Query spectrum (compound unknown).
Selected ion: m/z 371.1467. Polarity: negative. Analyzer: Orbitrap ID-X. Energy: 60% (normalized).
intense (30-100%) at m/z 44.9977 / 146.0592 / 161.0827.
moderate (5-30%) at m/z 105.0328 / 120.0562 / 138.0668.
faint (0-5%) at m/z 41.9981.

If [M+HCOO]- is correct, the neutral compound is 371.1467 - 44.9982 = 326.1485 Da.
Tolerance 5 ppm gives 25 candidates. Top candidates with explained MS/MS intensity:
C11H19ClN10 +0.7 ppm, 100%
C16H18N6O2 -1.9 ppm, 100%
C11H18F4N6O +2.1 ppm, 69%
Coverage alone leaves C16H18N6O2 and C11H19ClN10 tied. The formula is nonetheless C16H18N6O2 (-1.9 ppm, RDBE 11).
Formulas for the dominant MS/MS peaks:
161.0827 C8H9N4-, loss of C9H10N2O4
146.0592 C7H6N4-, loss of C10H13N2O4
138.0668 C6H8N3O-, loss of C11H11N3O3
120.0562 C6H6N3-, loss of C11H13N3O4
Fragmentation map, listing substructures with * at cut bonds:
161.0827 *Nc1cnc2c(c1)c(C)nn2C
We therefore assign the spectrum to COc1ncccc1CNC(=O)Nc1cnc2c(c1)c(C)nn2C, a compound of formula C16H18N6O2.
